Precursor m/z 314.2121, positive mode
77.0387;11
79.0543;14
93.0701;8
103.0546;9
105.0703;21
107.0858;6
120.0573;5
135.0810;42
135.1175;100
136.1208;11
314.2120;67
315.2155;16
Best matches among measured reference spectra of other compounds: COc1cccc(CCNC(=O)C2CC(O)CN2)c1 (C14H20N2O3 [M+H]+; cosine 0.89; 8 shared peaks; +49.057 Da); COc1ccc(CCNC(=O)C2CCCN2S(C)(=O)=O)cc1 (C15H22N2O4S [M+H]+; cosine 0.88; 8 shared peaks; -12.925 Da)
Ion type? [M+H]+
Determine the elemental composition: C20H27NO2
Major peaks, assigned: 135.1175 C10H15+, 135.0810 C9H11O+, 105.0703 C8H9+, 79.0543 C6H7+, 77.0387 C6H5+
Substructure-indicative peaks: 77.0387 = phenyl
Elucidated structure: COc1ccc(CCNC(=O)C23CC4CC(CC(C4)C2)C3)cc1
Which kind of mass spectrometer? Bruker timsTOF Pro 2
Which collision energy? 20/40/60 eV combined
Collision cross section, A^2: 176.3
